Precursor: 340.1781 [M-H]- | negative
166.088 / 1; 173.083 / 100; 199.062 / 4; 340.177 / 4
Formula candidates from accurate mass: C18H23N5O2 (+0.6 ppm), C13H24ClN9 (+3.1 ppm), C10H24FN7O5 (+9.0 ppm); 30 CHNOPSFCl formulas within 10 ppm. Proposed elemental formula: C18H23N5O2. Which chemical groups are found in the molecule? amide, lactam, benzene ring. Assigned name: N-[5-(4-methylphenyl)-4H-1,2,4-triazol-3-yl]-1-(2-methylpropyl)-5-oxopyrrolidine-3-carboxamide. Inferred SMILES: Cc1ccc(-c2nnc(NC(=O)C3CC(=O)N(CC(C)C)C3)[nH]2)cc1. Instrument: Bruker timsTOF Pro 2. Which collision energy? 40 eV. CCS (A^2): 194.7.
